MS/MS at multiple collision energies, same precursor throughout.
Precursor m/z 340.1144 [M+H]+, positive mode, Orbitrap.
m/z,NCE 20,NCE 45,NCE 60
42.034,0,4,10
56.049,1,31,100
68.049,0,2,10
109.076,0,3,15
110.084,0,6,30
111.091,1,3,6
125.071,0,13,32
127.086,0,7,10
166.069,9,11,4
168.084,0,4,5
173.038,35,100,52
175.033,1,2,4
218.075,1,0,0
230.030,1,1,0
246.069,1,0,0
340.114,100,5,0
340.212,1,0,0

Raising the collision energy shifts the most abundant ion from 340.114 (C15H22N3O2S2+) to 56.049 (C3H6N+).
Annotate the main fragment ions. 173.038 C6H9N2O2S+, 166.069 C9H12NS+, 110.084 C6H10N2+, 109.076 C6H9N2+, 56.049 C3H6N+
What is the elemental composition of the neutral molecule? C15H21N3O2S2
Which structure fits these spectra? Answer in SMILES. Cc1nn(C)c(C)c1S(=O)(=O)N1CCC(c2ccsc2)CC1
